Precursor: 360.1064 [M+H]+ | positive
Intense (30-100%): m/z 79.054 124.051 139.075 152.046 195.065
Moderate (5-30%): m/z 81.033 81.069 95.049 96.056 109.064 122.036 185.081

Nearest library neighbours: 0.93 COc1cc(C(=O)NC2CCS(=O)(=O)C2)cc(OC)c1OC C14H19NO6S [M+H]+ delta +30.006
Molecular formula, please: C18H17NO7
Exercise: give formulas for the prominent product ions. 195.065 C10H11O4+; 152.046 C8H8O3+; 139.075 C8H11O2+
Annotation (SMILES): COc1cc(C(=O)OCc2cc(-c3ccco3)on2)cc(OC)c1OC
MS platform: Orbitrap ID-X
Energy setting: NCE 60
